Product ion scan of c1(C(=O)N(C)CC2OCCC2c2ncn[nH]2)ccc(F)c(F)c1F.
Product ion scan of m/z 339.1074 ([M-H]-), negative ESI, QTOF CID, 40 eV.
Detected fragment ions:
SMALL PEAKS (below 5%): 186.0357, 249.0804, 254.0626, 319.1006 [C15H13F2N4O2-]. MID-SIZE PEAKS (5-30%): 111.0048 [C6HF2-], 120.0568 [C6H6N3-]. BIG PEAKS (above 30% of base peak): 131.0115 [C6H2F3-].
Ion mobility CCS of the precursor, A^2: 177.6
